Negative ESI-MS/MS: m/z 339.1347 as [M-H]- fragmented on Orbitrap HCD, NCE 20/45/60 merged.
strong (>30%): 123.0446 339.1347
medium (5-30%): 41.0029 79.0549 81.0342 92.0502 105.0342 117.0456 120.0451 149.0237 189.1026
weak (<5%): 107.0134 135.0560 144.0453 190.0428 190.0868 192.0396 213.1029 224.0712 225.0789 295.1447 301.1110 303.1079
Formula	C19H20N2O4
Smiles	Cc1cc(=O)oc(C)c1C(=O)Nc1ccccc1C(=O)N1CCCC1
Name	4,6-dimethyl-2-oxo-N-[2-(1-pyrrolidinylcarbonyl)phenyl]-2H-pyran-5-carboxamide
